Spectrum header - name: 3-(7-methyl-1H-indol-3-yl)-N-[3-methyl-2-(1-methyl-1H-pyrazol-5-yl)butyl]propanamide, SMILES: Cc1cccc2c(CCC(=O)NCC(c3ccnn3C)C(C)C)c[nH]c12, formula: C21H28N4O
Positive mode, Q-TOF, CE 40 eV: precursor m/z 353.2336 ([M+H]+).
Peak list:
95.061 -> 20 C5H7N2+; 98.097 -> 3 C6H12N+; 139.123 -> 9 C8H15N2+; 144.081 -> 100 C10H10N+; 151.124 -> 8 C9H15N2+; 168.150 -> 26 C9H18N3+
Ion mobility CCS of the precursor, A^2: 176.6
